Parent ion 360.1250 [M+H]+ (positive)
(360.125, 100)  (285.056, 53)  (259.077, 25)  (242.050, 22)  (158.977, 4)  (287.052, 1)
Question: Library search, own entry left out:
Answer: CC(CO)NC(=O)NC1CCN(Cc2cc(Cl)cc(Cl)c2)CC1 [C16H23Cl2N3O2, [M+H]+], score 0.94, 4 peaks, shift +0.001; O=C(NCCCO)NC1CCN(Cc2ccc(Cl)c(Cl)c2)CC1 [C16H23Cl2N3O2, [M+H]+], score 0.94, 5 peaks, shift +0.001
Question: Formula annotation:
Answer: C16H23Cl2N3O2
Question: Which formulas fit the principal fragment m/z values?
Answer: 285.056 C13H15Cl2N2O+; 259.077 C12H17Cl2N2+; 242.050 C12H14Cl2N+; 158.977 C7H5Cl2+
Question: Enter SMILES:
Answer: CC(CO)NC(=O)NC1CCN(Cc2ccc(Cl)c(Cl)c2)CC1
Question: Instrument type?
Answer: Bruker timsTOF Pro 2
Question: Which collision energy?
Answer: 20 eV
Question: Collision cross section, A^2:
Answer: 185.4
